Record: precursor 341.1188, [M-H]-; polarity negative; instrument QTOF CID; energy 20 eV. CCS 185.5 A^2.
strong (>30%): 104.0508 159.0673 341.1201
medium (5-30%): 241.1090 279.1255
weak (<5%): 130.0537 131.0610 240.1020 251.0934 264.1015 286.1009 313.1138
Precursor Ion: C16H17N6OS-
Formula: C16H18N6OS
Groups: amide, benzene ring, thiazole
Smiles: Cc1cnc(C(C)(C)NC(=O)Cc2ccc(-n3cnnn3)cc2)s1
